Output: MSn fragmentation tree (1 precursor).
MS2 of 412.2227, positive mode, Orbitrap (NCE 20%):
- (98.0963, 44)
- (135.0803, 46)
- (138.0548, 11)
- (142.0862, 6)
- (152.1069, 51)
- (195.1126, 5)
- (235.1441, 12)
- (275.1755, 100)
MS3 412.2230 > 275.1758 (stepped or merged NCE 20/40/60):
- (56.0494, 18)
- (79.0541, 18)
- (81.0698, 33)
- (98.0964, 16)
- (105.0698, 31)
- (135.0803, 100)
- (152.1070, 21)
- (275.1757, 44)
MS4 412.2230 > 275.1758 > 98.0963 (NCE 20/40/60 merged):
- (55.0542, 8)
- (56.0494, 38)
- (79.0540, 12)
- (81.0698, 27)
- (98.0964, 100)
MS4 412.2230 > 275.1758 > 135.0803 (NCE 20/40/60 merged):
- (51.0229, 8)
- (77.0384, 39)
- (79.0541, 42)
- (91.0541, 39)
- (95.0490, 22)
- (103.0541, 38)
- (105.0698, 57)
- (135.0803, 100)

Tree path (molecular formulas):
C23H30N3O4+ -(C7H7NO2)-> C16H23N2O2+ -(C10H11NO2)-> C6H12N+
C23H30N3O4+ -(C7H7NO2)-> C16H23N2O2+ -(C7H12N2O)-> C9H11O+
Question: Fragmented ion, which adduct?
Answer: [M+H]+
Question: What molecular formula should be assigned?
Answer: C23H29N3O4
Question: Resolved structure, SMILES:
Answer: COc1ccc(CCNC(=O)NC2CCCC(OC(=O)Nc3ccccc3)C2)cc1
